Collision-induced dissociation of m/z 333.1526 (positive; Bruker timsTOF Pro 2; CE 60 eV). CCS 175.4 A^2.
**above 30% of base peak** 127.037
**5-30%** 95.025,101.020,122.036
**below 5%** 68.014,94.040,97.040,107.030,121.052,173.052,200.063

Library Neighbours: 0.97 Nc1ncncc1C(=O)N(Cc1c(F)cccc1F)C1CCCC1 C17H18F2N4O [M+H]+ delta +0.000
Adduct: [M+H]+
Neutral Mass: 332.1449
Candidate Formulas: C19H22ClFN2 (-0.7 ppm), C16H25FO4S (-1.3 ppm), C17H18F2N4O (+1.4 ppm), C12H27ClFN2O3P (+6.4 ppm), C12H24F3N2O3P (-7.0 ppm); 52 CHNOPSFCl formulas within 10 ppm
Formula: C17H18F2N4O
Fragments: 127.037 C7H5F2+, 122.036 C5H4N3O+
Smiles: Nc1ncncc1C(=O)N(Cc1cc(F)ccc1F)C1CCCC1
